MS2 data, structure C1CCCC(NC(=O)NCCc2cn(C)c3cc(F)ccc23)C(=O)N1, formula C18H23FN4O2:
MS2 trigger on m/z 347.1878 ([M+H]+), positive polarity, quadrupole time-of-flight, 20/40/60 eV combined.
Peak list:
176.088 7
129.103 100
84.081 85
